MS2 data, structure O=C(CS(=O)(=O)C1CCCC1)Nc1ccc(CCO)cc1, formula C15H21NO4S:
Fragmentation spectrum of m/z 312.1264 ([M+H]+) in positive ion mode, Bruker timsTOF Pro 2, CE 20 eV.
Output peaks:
Abundant (over 30%) | 120.081 [C8H10N+], 138.092 [C8H12NO+], 162.092 [C10H12NO+], 179.095 [C10H13NO2+], 180.103 [C10H14NO2+], 294.116 [C15H20NO3S+], 312.127 [C15H22NO4S+]
Less abundant (5 to 30%) | 146.061 [C9H8NO+], 164.071 [C9H10NO2+], 184.044 [C8H10NO2S+], 226.054 [C10H12NO3S+], 244.065 [C10H14NO4S+]
Ion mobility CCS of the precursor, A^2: 177.2
